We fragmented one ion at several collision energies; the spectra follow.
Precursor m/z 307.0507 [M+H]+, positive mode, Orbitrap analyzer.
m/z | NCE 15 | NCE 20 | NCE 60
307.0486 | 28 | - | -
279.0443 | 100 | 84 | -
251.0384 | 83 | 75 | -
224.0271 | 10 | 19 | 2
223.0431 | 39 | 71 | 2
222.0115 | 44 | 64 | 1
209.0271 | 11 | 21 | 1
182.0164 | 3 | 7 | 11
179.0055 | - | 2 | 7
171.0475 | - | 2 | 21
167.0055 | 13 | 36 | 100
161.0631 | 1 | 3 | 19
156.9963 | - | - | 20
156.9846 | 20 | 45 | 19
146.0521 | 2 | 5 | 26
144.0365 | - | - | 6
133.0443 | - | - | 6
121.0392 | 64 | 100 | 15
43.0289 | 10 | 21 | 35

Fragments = 224.0271 C11H8ClFNO+, 222.0115 C11H6ClFNO+, 171.0475 C11H6FN+, 167.0055 C9H5ClF+, 161.0631 C10H8FN+
Formula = C12H8ClFN6O
Smiles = Nc1nnnn1N=Cc1ccc(-c2ccc(F)c(Cl)c2)o1
